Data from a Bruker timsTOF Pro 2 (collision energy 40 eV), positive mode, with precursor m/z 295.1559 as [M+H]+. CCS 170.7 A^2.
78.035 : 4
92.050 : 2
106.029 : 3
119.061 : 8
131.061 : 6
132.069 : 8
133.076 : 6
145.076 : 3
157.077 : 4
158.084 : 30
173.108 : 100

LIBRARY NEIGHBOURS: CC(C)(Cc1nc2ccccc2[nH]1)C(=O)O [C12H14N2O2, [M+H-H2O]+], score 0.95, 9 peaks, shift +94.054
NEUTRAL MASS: 294.1481
FORMULA: C17H18N4O
FRAGMENTS: 173.108 C11H13N2+, 158.084 C10H10N2+, 157.077 C10H9N2+, 133.076 C8H9N2+, 132.069 C8H8N2+, 131.061 C8H7N2+, 119.061 C7H7N2+, 78.035 C5H4N+
SMILES: CC(C)C(NC(=O)c1ccccn1)c1nc2ccccc2[nH]1
